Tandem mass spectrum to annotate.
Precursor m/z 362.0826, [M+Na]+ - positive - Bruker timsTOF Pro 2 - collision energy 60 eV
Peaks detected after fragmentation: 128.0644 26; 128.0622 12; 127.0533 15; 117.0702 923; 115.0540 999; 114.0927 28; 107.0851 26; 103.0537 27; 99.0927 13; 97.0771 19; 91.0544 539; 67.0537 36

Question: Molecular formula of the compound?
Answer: C19H17NO3S
Question: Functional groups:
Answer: benzene ring
Question: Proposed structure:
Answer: O=S(=O)(CC=Cc1ccccc1)Cc1coc(-c2ccccc2)n1
Question: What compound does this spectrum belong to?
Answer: 2-phenyl-4-[(3-phenylprop-2-ene-1-sulfonyl)methyl]-1,3-oxazole
